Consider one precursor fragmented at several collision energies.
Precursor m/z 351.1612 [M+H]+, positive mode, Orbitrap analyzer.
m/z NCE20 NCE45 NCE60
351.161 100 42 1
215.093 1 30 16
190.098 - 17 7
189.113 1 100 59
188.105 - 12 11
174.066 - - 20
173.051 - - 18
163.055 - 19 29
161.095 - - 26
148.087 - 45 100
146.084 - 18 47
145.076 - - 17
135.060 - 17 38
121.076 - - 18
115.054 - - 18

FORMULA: C20H19FN4O
SMILES: Cc1cc(C)n(-c2ccc(NC(=O)C3CC3c3ccc(F)cc3)cn2)n1
